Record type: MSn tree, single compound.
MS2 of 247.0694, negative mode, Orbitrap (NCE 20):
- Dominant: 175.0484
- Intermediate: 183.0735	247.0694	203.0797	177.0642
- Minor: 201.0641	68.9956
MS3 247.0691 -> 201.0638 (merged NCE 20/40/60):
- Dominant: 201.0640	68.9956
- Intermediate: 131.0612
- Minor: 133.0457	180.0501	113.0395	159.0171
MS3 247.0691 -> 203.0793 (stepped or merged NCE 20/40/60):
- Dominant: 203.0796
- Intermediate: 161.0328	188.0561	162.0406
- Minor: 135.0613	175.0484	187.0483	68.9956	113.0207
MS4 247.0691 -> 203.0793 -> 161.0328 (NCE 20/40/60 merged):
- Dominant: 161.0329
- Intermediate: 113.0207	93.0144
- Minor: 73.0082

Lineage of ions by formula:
C10H10F3N2O2- -(CH2O2)-> C9H8F3N2-
C10H10F3N2O2- -(CO2)-> C9H10F3N2- -(C3H6)-> C6H4F3N2-
Adduct: [M-H]-
Formula: C10H11F3N2O2
Smiles: O=C(O)C(C)n1nc(C(F)(F)F)cc1C1CC1
